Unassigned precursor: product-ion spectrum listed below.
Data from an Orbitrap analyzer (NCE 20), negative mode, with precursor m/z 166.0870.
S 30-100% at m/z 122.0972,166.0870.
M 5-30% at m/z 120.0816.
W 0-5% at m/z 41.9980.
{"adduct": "[M-H]-", "formula": "C9H13NO2", "groups": "carboxylic acid; nitrile", "name": "2-(3-CYANOCYCLOHEXYL)ACETIC ACID", "smiles": "N#CC1CCCC(CC(=O)O)C1"}
